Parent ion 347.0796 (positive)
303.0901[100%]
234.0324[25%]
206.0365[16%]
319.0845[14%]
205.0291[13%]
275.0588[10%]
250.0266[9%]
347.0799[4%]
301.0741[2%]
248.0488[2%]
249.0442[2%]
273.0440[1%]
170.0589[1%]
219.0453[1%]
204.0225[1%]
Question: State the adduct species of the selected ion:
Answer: [M+Na]+
Question: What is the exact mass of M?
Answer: 324.0892
Question: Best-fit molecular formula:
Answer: C13H16N4O4S
Question: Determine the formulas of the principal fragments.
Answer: 319.0845 C12H16N4NaO3S+, 303.0901 C12H16N4NaO2S+, 275.0588 C12H11N4O2S+, 206.0365 C7H9N3NaOS+
Question: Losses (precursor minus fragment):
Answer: CO (carbon monoxide) to 319.0845; CO2 (carbon dioxide) to 303.0901
Question: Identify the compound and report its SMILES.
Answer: C(Cc1cccc(C(=O)O)n1)NS(=O)(=O)c1cn(C)c(C)n1
Question: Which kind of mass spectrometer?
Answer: Bruker timsTOF Pro 2
Question: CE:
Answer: 40 eV
Question: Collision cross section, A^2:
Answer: 185.1
